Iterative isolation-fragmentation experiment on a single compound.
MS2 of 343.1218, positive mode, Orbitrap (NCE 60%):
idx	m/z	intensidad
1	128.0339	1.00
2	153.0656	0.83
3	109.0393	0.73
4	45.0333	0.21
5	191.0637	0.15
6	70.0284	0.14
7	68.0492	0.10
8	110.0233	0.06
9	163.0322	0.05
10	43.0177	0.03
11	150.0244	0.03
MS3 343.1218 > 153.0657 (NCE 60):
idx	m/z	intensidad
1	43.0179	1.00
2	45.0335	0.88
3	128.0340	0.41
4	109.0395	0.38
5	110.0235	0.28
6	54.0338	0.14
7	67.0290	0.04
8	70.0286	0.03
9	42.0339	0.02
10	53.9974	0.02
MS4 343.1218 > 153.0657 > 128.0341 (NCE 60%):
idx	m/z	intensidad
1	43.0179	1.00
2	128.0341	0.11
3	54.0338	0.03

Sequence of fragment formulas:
C17H19N4O2S+ -(C10H10N2S)-> C7H9N2O2+
adduct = [M+H]+
formula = C17H18N4O2S
smiles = Cc1cc(C(=O)NCCn2nc(-c3cccs3)cc2C2CC2)no1
